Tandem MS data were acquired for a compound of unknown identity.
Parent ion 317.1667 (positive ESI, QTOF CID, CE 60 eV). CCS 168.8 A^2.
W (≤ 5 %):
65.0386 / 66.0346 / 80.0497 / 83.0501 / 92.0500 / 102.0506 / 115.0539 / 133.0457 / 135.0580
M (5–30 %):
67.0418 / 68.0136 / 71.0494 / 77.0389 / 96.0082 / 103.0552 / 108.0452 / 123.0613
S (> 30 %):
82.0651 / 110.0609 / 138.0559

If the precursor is [M+H]+, then M = 317.1667 - 1.0073 = 316.1594 Da.
Elemental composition C18H21FN2O2 (+2.3 ppm, RDBE 9), picked from 34 formulas within 10 ppm.
Subformula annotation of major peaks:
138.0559 C7H8NO2+, loss of C11H14FN
123.0613 C8H8F+, loss of C10H14N2O2
96.0082 C4H2NO2+, loss of C14H20FN
82.0651 C5H8N+, loss of C13H14FNO2
80.0497 C5H6N+, loss of C13H16FNO2
77.0389 C6H5+, loss of C12H17FN2O2; phenyl
68.0136 C3H2NO+, loss of C15H20FNO
67.0418 C4H5N+, loss of C14H17FNO2
Best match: CC(C)c1ocnc1C(=O)N(CCc1cccc(F)c1)C1CC1 [C18H21FN2O2]
